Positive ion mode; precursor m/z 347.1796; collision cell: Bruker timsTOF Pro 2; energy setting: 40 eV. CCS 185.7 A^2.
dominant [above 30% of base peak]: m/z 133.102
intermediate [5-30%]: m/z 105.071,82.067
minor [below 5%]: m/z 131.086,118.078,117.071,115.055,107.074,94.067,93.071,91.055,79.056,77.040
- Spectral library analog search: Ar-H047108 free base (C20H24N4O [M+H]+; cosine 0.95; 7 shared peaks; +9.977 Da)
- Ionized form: [M+H]+
- Possible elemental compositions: C14H29F3N2S2 (-0.3 ppm), C12H26N8S2 (+0.4 ppm), C19H26N2O2S (+2.4 ppm); 56 CHNOPSFCl formulas within 10 ppm
- Which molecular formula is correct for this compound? C19H26N2O2S
- SMILES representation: Cc1cc(C)c(C)c(S(=O)(=O)N2CCC(n3cccc3)CC2)c1C
- Name: 4-(1H-pyrrol-1-yl)-1-(2,3,5,6-tetramethylbenzenesulfonyl)piperidine
